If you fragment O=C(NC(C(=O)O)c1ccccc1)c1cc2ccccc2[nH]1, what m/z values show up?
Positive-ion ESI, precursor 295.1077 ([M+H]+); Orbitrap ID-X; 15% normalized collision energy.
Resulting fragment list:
106.0647 73 C7H8N+
118.0648 2 C8H8N+
144.0441 100 C9H6NO+
206.0964 2
249.1021 22 C16H13N2O+
295.1082 4 C17H15N2O3+
